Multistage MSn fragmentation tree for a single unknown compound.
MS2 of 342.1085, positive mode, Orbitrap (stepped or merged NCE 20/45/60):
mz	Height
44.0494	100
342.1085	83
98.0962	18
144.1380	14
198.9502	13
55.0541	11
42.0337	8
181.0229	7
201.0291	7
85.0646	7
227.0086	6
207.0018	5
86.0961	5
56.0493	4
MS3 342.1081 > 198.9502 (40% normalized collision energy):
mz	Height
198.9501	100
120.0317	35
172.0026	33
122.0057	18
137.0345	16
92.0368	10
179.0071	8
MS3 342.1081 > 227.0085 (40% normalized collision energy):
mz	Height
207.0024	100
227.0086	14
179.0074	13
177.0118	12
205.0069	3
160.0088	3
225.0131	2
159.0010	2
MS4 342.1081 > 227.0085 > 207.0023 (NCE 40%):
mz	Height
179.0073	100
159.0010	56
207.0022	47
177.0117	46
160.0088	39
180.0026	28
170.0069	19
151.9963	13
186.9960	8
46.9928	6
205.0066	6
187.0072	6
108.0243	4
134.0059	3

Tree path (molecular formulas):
C15H18F2N3O2S+ -(C6H13NO)-> C9H5F2N2OS+ -(FH)-> C9H4FN2OS+
{"adduct": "[M+H]+", "formula": "C15H17F2N3O2S", "smiles": "CN(CC1(C)COC1)C(=O)Nc1cccc2nc(C(F)F)sc12"}
